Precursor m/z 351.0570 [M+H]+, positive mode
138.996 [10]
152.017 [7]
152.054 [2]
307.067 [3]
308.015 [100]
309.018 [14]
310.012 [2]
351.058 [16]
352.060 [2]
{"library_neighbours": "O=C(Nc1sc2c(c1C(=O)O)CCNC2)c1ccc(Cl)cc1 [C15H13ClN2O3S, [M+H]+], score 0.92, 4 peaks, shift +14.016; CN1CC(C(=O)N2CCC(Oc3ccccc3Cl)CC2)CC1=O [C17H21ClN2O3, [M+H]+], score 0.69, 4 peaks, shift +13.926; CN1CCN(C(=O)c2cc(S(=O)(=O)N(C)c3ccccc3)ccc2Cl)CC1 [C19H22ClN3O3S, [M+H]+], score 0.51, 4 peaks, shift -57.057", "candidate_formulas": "C16H15ClN2O3S (+1.5 ppm), C15H20Cl2O3S (-3.7 ppm), C13H13ClF2N2O5 (+4.6 ppm), C12H21Cl2FO4S (-7.0 ppm), C8H16ClFN4O6S (+9.7 ppm); 136 CHNOPSFCl formulas within 10 ppm", "formula": "C16H15ClN2O3S", "fragments": "308.015 C14H11ClNO3S+; 307.067 C15H16ClN2OS+; 152.017 C7H6NOS+", "smiles": "CN1CCc2c(sc(NC(=O)c3ccc(Cl)cc3)c2C(=O)O)C1", "instrument": "Bruker timsTOF Pro 2", "collision_energy": "20 eV", "ccs": "185.7"}
